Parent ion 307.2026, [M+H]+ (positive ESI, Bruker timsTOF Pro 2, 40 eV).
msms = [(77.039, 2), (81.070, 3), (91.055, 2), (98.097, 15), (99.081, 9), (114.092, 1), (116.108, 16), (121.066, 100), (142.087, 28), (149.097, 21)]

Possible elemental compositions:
C16H31ClO3 (-2.8 ppm), C17H26N2O3 (+3.2 ppm), C11H27N6O2P (+6.6 ppm); 15 CHNOPSFCl formulas within 10 ppm
Formula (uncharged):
C17H26N2O3
Neutral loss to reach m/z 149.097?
C7H14N2O2
Structural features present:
alcohol; urea; benzene ring; pyrrolidine
Predicted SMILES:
CCOc1ccc(CNC(=O)N2CCCC2(C)CO)cc1C
Which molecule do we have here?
N-[(4-ethoxy-3-methylphenyl)methyl]-2-(hydroxymethyl)-2-methylpyrrolidine-1-carboxamide
